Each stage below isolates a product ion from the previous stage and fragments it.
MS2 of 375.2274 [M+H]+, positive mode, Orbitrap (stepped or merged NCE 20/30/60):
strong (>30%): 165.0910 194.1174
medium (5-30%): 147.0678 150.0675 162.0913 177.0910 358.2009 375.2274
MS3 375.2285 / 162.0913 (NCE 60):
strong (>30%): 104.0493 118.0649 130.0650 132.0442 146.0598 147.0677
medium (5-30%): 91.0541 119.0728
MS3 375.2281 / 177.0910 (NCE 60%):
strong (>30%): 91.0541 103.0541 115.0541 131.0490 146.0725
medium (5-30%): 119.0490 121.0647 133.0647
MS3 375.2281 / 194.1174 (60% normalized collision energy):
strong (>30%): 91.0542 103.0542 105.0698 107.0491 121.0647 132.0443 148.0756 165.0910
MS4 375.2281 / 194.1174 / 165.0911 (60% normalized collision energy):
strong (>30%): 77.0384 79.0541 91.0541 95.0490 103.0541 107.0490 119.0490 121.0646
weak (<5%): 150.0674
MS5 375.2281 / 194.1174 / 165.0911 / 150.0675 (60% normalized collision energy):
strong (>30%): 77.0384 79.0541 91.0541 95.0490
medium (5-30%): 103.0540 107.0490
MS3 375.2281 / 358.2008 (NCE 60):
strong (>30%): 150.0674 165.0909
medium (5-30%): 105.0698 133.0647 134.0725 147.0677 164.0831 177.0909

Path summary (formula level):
C21H31N2O4+, minus C11H19NO3 gives C10H12NO+
C21H31N2O4+, minus C10H18N2O2 gives C11H13O2+
C21H31N2O4+, minus C10H15NO2 gives C11H16NO2+, minus CH3N gives C10H13O2+, minus CH3 gives C9H10O2+
C21H31N2O4+, minus H3N gives C21H28NO4+
Elemental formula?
C21H30N2O4
Predicted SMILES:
COc1cc(CCN)c(Cc2cc(OC)c(OC)cc2CCN)cc1OC
